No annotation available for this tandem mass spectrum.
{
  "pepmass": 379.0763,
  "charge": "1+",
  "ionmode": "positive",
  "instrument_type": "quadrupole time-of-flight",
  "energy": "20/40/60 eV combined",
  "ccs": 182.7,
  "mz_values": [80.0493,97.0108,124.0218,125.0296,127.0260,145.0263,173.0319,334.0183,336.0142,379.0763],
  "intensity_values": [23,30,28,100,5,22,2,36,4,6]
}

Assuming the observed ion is [M+H]+, M is 379.0763 - 1.0073 = 378.0690 Da.
A 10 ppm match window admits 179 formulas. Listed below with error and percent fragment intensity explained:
C15H9F3N6O3 +0.5 ppm, 98%
C16H13F2N4O3P -0.8 ppm, 98%
C13H11F5N6S +1.1 ppm, 98%
C15H17F3N2O2S2 +1.8 ppm, 98%
Coverage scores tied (C15H17F3N2O2S2, C15H9F3N6O3); formula set to C15H17F3N2O2S2 (+1.8 ppm, RDBE 7).
The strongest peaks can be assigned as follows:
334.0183 C13H11F3NO2S2+, loss of dimethylamine or ethylamine (C2H7N)
125.0296 C6H7NS+, loss of C9H11F3NO2S
124.0218 C6H6NS+, loss of C9H12F3NO2S
97.0108 C5H5S+, loss of C10H13F3N2O2S
Conclusion: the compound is CN(C)C(CNS(=O)(=O)c1ccc(C(F)(F)F)cc1)c1cccs1, formula C15H17F3N2O2S2.
